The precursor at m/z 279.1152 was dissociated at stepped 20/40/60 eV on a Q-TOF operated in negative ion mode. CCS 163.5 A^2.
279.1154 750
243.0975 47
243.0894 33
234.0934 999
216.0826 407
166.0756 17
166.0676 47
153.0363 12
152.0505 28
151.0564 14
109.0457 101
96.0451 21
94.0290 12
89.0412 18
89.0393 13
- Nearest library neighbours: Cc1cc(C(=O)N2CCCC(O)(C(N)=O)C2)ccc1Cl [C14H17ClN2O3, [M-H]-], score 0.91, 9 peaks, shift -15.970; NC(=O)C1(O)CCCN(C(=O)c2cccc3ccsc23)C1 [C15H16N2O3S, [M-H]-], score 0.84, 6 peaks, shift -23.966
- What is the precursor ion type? [M-H]-
- Possible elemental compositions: C14H17FN2O3 (+0.6 ppm), C12H19F3N2S (+1.3 ppm), C16H21ClO2 (-1.9 ppm), C9H21ClN6S (-4.3 ppm); 25 CHNOPSFCl formulas within 10 ppm
- What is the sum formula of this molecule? C14H17FN2O3
- In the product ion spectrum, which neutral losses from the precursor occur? CH3NO (formamide (or NH3 + CO)) to 234.0934
- Functional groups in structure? amide, alcohol, benzene ring, piperidine, aryl fluoride
- SMILES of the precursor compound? Cc1cc(F)cc(C(=O)N2CCCC(O)(C(N)=O)C2)c1
